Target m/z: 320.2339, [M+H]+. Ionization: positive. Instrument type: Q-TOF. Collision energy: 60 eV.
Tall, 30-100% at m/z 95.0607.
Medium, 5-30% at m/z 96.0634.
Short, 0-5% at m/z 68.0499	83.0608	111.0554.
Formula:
C18H29N3O2
In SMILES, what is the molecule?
Cn1nccc1COCC(=O)N1CCC(C2CCCCC2)CC1
